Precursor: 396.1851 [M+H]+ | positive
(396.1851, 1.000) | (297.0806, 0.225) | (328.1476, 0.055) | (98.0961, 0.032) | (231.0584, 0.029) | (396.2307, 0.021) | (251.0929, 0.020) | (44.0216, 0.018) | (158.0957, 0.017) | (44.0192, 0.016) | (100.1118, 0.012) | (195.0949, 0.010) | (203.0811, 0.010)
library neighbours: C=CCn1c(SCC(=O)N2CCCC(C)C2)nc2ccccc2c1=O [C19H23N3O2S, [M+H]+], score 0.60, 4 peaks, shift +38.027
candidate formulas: C21H25N5OS (-0.4 ppm), C14H28F3NO8 (+2.8 ppm), C18H26FN5O2S (-3.3 ppm), C13H24ClF2N9O (+4.5 ppm); 44 CHNOPSFCl formulas within 5 ppm
formula: C21H25N5OS
fragments: 328.1476 C18H22N3OS+; 297.0806 C15H13N4OS+; 98.0961 C6H12N+
smiles: CC1CCCN(Cc2csc(NC(=O)c3cccc(Cn4ccnc4)c3)n2)C1
instrument: Orbitrap ID-X
collision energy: 20% (normalized)
